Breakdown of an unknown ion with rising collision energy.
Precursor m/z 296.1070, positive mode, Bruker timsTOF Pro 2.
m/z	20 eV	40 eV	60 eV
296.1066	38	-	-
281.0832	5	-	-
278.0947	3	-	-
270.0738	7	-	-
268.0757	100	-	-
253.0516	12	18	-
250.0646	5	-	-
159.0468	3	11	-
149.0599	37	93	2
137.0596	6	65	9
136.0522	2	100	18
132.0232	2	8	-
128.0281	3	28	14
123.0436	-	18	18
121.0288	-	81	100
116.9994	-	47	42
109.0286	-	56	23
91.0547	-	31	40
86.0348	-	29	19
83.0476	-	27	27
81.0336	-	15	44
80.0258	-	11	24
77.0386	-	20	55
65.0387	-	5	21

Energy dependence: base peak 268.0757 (C11H14N3O3S+) at low CE -> 121.0288 (C7H5O2+) at high CE.
{"adduct": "[M+H]+", "fragments": "268.0757 C11H14N3O3S+; 253.0516 C10H11N3O3S+; 149.0599 C9H9O2+; 137.0596 C8H9O2+; 128.0281 C4H6N3S+; 123.0436 C7H7O2+; 121.0288 C7H5O2+; 109.0286 C6H5O2+", "formula": "C13H17N3O3S", "smiles": "CCOc1ccccc1OCCn1cnnc1S(C)=O", "name": "4-[2-(2-ethoxyphenoxy)ethyl]-3-methanesulfinyl-4H-1,2,4-triazole"}
